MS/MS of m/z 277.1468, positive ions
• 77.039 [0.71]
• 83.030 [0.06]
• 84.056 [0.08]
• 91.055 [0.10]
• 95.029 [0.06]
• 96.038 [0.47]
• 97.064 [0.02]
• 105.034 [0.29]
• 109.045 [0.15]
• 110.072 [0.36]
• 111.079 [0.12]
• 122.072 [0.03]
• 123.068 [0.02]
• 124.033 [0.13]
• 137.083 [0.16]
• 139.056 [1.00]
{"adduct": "[M+H]+", "candidate_formulas": "C16H21ClN2 (+0.7 ppm), C14H17FN4O (+3.2 ppm), C15H26Cl2 (-5.9 ppm); 17 CHNOPSFCl formulas within 10 ppm", "formula": "C14H17FN4O", "precursor_ion": "C14H18FN4O+", "fragments": "139.056 C8H8FO+, 109.045 C7H6F+, 105.034 C7H5O+, 96.038 C6H5F+, 91.055 C7H7+, 84.056 C3H6N3+, 83.030 C5H4F+, 77.039 C6H5+", "smiles": "COc1ccc(CN2CCn3c(C)nnc3C2)cc1F", "name": "7-[(3-fluoro-4-methoxyphenyl)methyl]-3-methyl-5H,6H,7H,8H-[1,2,4]triazolo[4,3-a]pyrazine", "instrument": "Bruker timsTOF Pro 2", "collision_energy": "60 eV", "ccs": "166.9"}
